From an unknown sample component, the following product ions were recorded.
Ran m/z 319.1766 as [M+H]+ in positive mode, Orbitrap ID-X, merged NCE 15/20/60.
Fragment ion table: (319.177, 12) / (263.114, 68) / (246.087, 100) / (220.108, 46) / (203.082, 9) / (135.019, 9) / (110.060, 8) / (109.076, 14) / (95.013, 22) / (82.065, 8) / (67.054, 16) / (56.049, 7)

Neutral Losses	C4H8 (butene) to 263.114
Formula	C16H22N4O3
Smiles	c1(-c2ccco2)nnc(C2CCN(C(=O)NC(C)(C)C)CC2)o1
